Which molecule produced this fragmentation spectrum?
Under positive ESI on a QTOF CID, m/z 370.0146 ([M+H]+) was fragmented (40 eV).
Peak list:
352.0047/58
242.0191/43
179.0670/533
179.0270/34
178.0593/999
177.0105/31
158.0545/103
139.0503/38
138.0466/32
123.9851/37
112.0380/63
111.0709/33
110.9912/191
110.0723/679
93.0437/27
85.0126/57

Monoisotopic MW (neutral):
369.0065
Composition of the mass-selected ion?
C11H11F3N3O4S2+
Give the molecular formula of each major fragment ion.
352.0047 C11H9F3N3O3S2+; 178.0593 C6H7F3N3+; 138.0466 C6H5FN3+
Identify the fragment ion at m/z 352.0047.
C11H9F3N3O3S2+
What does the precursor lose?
H2O (water) to 352.0047
What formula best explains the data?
C11H10F3N3O4S2
What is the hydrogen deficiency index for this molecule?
7
Which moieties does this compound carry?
carboxylic acid; sulfonamide; thiophene; pyrazole; trifluoromethyl
Please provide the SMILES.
Cc1cc(NS(=O)(=O)c2cc(C(=O)O)cs2)nn1CC(F)(F)F
